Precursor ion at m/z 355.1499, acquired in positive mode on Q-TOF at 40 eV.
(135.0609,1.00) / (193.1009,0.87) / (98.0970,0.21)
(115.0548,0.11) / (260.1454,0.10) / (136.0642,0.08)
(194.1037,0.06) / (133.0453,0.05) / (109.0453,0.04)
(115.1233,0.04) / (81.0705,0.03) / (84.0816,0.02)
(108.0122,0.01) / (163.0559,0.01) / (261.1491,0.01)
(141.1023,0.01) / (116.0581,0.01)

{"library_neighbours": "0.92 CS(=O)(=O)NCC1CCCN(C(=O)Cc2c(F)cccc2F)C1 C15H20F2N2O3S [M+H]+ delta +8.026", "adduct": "[M+H]+", "formula": "C17H23FN2O3S", "precursor_ion": "C17H24FN2O3S+", "fragments": "135.0609 C9H8F+; 115.0548 C9H7+; 98.0970 C6H12N+", "diagnostic_ions": "109.0453 = fluorobenzyl", "smiles": "CS(=O)(=O)NCC1CCCCN1C(=O)CC=Cc1ccc(F)cc1"}
